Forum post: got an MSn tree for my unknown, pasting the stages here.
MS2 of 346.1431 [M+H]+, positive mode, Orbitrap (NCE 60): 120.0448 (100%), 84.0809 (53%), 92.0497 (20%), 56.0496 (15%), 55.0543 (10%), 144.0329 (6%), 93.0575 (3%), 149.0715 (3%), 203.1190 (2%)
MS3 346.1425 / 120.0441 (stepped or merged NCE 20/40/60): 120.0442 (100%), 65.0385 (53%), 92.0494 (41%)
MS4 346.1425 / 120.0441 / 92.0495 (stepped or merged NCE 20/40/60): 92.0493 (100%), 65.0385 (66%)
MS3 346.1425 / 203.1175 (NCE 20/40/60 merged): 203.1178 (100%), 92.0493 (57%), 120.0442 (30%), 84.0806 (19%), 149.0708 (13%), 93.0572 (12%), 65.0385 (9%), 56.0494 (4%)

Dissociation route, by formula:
C17H21ClN5O+, minus C10H15ClN4 gives C7H6NO+, minus CO gives C6H6N+
C17H21ClN5O+, minus C5H6ClN3 gives C12H15N2O+
Q: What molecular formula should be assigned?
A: C17H20ClN5O
Q: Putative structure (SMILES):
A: CN(c1ncc(Cl)cn1)C1CCN(C(=O)Cc2cccnc2)CC1
